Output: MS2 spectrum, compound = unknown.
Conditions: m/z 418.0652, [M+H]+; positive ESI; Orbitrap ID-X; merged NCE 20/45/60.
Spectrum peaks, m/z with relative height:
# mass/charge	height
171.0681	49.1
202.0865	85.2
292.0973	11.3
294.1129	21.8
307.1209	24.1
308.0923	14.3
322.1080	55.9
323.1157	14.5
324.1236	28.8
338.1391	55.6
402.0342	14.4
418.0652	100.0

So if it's [M+H]+, the molecule itself is 418.0652 - 1.0073 = 417.0579 Da.
Allowing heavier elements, C20H20BrNO4 fits at +0.8 ppm (RDBE 11).
The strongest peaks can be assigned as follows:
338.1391 C20H20NO4+, loss of hydrogen bromide (BrH)
324.1236 C19H18NO4+, loss of CH3Br
322.1080 C19H16NO4+, loss of CH5Br
202.0865 C12H12NO2+, loss of C8H9BrO2
171.0681 C11H9NO+, loss of C9H12BrO3
Give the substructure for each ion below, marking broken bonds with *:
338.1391 *c1cc(OC)c(OC)cc1Cc1nccc2cc(OC)c(OC)cc12
202.0865 *Cc1nccc2cc(OC)c(OC)cc12
Our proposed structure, COc1cc(Br)c(Cc2nccc3cc(OC)c(OC)cc23)cc1OC, matches the formula C20H20BrNO4.
What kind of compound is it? Isoquinolines and derivatives / Benzylisoquinolines
